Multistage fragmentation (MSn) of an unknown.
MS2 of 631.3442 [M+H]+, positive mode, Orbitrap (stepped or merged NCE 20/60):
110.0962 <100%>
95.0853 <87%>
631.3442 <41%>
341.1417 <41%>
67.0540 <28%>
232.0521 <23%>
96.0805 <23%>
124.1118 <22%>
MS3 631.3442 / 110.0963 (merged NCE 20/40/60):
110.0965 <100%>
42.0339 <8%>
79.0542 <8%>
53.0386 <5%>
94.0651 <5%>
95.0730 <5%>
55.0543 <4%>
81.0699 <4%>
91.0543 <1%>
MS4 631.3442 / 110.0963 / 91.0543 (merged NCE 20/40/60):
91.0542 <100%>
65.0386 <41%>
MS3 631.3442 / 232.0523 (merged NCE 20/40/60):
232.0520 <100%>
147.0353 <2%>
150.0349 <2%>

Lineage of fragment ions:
C32H48FN6O4S+, minus C25H36FN5O4S gives C7H12N+, minus H5N gives C7H7+
C32H48FN6O4S+, minus C21H41N3O2S gives C11H7FN3O2+
FORMULA	C32H47FN6O4S
SMILES	n1cnc(N2CC3(CCN(CC4CCC(NS(C)(=O)=O)CC4)CC3)C2)c(Oc2ccc(F)cc2C(=O)N(C(C)C)C(C)C)c1
